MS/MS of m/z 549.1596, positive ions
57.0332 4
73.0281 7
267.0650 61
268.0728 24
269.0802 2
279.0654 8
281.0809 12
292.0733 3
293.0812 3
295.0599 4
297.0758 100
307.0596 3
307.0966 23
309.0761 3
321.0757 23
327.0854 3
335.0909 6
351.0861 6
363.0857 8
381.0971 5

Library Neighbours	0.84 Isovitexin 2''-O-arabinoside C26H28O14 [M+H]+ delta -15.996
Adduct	[M+H]+
Formula	C26H28O13
Precursor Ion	C26H29O13+
Groups	phenol, alcohol, glycoside, benzene ring
Smiles	C1(O)C(O)C(COC2OCC(O)C(O)C2O)OC(c2c(O)ccc3c(=O)c(-c4ccc(O)cc4)coc23)C1O
Name	Puerarin 6''-O-xyloside
Main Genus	Pueraria
Instrument	Orbitrap ID-X
Collision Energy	60% (normalized)
